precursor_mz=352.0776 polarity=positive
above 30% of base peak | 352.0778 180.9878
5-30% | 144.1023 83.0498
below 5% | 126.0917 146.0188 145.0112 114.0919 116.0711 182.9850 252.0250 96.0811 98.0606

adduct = [M+H]+
neutral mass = 351.0696
candidate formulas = C10H9F4N7O3 (+0.1 ppm), C17H18ClNO3S (+2.1 ppm), C13H17ClF2N3O2P (-3.3 ppm), C13H14N5O5P (-8.4 ppm); 108 CHNOPSFCl formulas within 10 ppm
formula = C17H18ClNO3S
fragments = 180.9878 C9H6ClS+; 146.0188 C9H6S+; 144.1023 C7H14NO2+; 126.0917 C7H12NO+; 83.0498 C5H7O+
smiles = C(C(=O)N1CCOCC12CCOC2)c1csc2ccc(Cl)cc12
name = 2-(5-chloro-1-benzothiophen-3-yl)-1-{2,9-dioxa-6-azaspiro[4.5]decan-6-yl}ethan-1-one
instrument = Bruker timsTOF Pro 2
collision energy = 20/40/60 eV combined
ccs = 174.5
